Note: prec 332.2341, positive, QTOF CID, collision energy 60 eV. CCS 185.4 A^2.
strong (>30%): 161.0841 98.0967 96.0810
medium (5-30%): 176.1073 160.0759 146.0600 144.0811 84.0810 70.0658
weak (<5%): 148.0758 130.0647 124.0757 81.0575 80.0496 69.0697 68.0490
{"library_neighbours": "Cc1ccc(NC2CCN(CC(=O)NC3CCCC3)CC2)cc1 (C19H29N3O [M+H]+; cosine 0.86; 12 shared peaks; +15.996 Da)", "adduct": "[M+H]+", "formula": "C19H29N3O2", "fragments": "176.1073 C11H14NO+, 161.0841 C10H11NO+, 146.0600 C9H8NO+, 144.0811 C10H10N+, 98.0967 C6H12N+, 96.0810 C6H10N+, 84.0810 C5H10N+, 70.0658 C4H8N+", "diagnostic_ions": "84.0810 = tetrahydropyridinium (piperidine type)", "groups": "amide, methoxy, tertiary amine, aniline nitrogen, benzene ring, piperidine", "smiles": "COc1ccccc1NC1CCN(CC(=O)N2CCCCC2)CC1"}
